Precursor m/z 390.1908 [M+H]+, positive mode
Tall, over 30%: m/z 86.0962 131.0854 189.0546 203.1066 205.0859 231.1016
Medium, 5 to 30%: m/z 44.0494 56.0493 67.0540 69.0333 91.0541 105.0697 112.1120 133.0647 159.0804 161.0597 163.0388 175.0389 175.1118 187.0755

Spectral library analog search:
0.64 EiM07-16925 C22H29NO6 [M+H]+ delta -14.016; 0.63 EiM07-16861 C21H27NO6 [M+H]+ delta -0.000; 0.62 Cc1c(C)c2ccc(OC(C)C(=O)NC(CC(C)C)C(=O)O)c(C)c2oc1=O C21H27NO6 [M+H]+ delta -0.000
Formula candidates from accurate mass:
C21H27NO6 (-0.8 ppm), C17H23F4N5O (-0.9 ppm), C16H30F3NO4S (-3.2 ppm); 38 CHNOPSFCl formulas within 5 ppm
Proposed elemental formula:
C21H27NO6
The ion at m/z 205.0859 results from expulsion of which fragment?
C9H15NO3
Which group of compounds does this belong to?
Carboxylic acids and derivatives
Does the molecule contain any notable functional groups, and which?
carboxylic acid; amide; benzene ring
SMILES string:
CCCc1cc(=O)oc2cc(OC(C)C(=O)NC(CC(C)C)C(=O)O)ccc12
Which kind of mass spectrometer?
Orbitrap ID-X
Which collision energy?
NCE 60%
